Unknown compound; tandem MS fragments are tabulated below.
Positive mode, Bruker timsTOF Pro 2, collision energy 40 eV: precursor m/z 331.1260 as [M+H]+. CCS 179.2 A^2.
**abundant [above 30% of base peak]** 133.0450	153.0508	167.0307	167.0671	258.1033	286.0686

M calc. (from [M+H]+): 331.1260 - 1.0073 = 330.1187 Da
65 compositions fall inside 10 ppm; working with C18H16F2N2O2 (+2.2 ppm; RDBE 11).
Sub-formulas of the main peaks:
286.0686 C16H10F2NO2+, loss of C2H7N
167.0671 C10H9F2+, loss of C8H8N2O2
167.0307 C9H5F2O+, loss of C9H12N2O
153.0508 C9H7F2+, loss of C9H10N2O2
133.0450 C9H6F+, loss of C9H11FN2O2
Explained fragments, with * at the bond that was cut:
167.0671 *C1(c2ccc(F)cc2F)CCC1
Pretty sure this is 3-[1-(2,4-difluorophenyl)cyclobutaneamido]benzamide, C18H16F2N2O2, SMILES NC(=O)c1cccc(NC(=O)C2(c3ccc(F)cc3F)CCC2)c1.
